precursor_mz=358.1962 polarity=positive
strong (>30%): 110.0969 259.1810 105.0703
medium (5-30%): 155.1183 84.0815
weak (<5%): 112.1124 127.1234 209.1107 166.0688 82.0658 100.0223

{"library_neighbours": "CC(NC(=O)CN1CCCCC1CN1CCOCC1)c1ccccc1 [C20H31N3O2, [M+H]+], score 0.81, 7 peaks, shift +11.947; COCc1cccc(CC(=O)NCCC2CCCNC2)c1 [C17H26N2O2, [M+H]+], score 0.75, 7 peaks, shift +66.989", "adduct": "[M+H]+", "neutral_mass": "357.1875", "candidate_formulas": "C20H27N3OS (+4.0 ppm), C17H31N3OS2 (-5.4 ppm), C15H27F4N3S (+7.7 ppm), C12H26ClF2N7O (+9.5 ppm); 45 CHNOPSFCl formulas within 10 ppm", "formula": "C20H27N3OS", "fragments": "259.1810 C16H23N2O+, 110.0969 C7H12N+, 105.0703 C8H9+", "diagnostic_ions": "84.0815 = tetrahydropyridinium (piperidine type)", "smiles": "Cc1csc(C2CCCCN2C(C)C(=O)NC(C)c2ccccc2)n1", "instrument": "Bruker timsTOF Pro 2", "collision_energy": "40 eV"}
